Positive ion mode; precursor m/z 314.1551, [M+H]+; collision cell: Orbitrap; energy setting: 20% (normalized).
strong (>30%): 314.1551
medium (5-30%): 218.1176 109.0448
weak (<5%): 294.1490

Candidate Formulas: C19H20FNO2 (+0.1 ppm), C10H22F2N5O2P (-0.3 ppm), C9H18F3N7O2 (+1.3 ppm), C14H20F5NO (+4.2 ppm), C11H27N3O3S2 (-5.0 ppm); 17 CHNOPSFCl formulas within 5 ppm
Formula: C19H20FNO2
Fragments: 294.1490 C19H20NO2+; 218.1176 C13H16NO2+; 109.0448 C7H6F+
Diagnostic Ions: 109.0448 = fluorobenzyl
Smiles: CCCOc1cccc2c1CCN(Cc1ccc(F)cc1)C2=O
